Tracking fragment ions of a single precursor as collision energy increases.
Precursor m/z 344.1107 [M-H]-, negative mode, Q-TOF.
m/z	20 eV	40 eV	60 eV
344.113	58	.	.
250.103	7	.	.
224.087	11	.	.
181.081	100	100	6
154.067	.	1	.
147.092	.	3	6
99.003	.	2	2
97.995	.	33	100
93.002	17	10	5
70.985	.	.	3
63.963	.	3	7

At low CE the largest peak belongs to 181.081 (C9H13N2S-); by high CE, 97.995 (C3H2N2S-) is largest.
1. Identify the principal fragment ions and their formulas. 224.087 C10H14N3OS-; 181.081 C9H13N2S-; 97.995 C3H2N2S-; 93.002 C2H5O2S-
2. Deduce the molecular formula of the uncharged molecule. C14H23N3O3S2
3. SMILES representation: CCS(=O)(=O)CCNC(=O)Nc1ncc(C2CCCCC2)s1
